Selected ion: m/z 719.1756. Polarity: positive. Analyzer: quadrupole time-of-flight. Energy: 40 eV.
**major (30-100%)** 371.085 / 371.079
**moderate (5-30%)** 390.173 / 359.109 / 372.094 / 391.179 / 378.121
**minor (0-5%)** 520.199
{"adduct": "[2M+Na]+", "formula": "C17H17FN2O3S"}
